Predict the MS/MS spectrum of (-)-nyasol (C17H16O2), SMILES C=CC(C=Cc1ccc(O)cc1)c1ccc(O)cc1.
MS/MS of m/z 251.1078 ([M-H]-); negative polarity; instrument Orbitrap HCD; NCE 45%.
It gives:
**dominant (>30%)** 93.034 [C6H5O-] 235.076
**intermediate (5-30%)** 143.050 251.107 [C17H15O2-] 157.066 [C11H9O-] 119.050 [C8H7O-] 117.034 [C8H5O-] 130.042 [C9H6O-] 222.068 132.058 [C9H8O-] 249.091 236.084
